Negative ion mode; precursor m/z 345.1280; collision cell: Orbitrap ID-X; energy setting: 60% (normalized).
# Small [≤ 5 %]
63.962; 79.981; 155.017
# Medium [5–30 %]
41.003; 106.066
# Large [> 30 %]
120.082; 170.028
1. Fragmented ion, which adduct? [M-H]-
2. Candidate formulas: C18H22N2O3S (+0.5 ppm), C11H22N8OS2 (-1.5 ppm), C15H26ClF3OS (+2.2 ppm), C21H18F4 (+2.3 ppm); 42 CHNOPSFCl formulas within 5 ppm
3. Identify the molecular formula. C18H22N2O3S
4. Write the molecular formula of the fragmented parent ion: C18H21N2O3S-
5. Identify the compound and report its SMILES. Cc1ccc(S(=O)(=O)NCCC(=O)Nc2c(C)cccc2C)cc1
